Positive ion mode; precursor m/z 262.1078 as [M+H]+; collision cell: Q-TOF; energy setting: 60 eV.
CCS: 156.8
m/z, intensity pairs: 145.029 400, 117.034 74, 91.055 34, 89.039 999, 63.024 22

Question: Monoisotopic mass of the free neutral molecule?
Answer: 261.1001
Question: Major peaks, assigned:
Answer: 145.029 C9H5O2+; 117.034 C8H5O+; 89.039 C7H5+
Question: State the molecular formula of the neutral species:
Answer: C14H15NO4
Question: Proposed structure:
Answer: CC(CCC(=O)O)NC(=O)c1coc2ccccc12
